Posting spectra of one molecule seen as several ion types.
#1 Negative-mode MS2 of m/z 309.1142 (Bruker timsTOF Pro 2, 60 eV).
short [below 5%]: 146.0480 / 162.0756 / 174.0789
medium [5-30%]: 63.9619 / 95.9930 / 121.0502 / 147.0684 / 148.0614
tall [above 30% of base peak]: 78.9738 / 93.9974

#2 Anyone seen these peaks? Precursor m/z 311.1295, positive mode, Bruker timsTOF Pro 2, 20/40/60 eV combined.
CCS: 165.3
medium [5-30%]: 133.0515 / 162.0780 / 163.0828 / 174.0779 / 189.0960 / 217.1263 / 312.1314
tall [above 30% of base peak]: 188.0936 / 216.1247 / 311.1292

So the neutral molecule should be 310.1215 from 309.1142 as [M-H]-, 310.1222 from 311.1295 as [M+H]+.
formula: C12H18N6O2S
fragments: from the [M+H]+ precursor, 216.1247 C11H14N5+, 188.0936 C9H10N5+, 174.0779 C8H8N5+, 162.0780 C7H8N5+, 133.0515 C6H5N4+
smiles: Cn1ncc2c(N3CCCC(NS(C)(=O)=O)C3)ncnc21
